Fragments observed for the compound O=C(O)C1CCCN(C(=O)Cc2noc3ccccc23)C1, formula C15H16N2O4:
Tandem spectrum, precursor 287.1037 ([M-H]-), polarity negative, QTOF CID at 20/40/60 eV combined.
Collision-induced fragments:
(92.0262 0.042); (120.0223 0.040); (128.0720 1.000); (130.0298 0.108); (158.0244 0.145); (174.0429 0.119); (243.1131 0.078); (287.1033 0.183)
Collision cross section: 165.9
